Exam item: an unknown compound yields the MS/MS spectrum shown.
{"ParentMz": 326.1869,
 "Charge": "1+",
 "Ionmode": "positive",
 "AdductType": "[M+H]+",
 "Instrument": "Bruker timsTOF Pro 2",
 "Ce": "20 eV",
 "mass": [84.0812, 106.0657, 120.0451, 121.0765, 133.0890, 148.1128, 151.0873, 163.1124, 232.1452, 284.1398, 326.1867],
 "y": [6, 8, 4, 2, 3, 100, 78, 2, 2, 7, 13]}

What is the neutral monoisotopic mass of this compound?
325.1790
Parent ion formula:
C19H24N3O2+
Can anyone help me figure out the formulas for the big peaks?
284.1398 C16H18N3O2+, 151.0873 C8H11N2O+, 148.1128 C10H14N+, 133.0890 C9H11N+, 120.0451 C7H6NO+, 106.0657 C7H8N+
Peak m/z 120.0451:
C7H6NO+
Determine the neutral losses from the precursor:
C3H6 (propene) to 284.1398
Molecular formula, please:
C19H23N3O2
Rings/DBs:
10
Functional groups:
amide; aniline nitrogen; benzene ring
Which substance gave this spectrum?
N-methyl-4-(2-{[2-(propan-2-yl)phenyl]amino}acetamido)benzamide
Propose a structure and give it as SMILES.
CNC(=O)c1ccc(NC(=O)CNc2ccccc2C(C)C)cc1
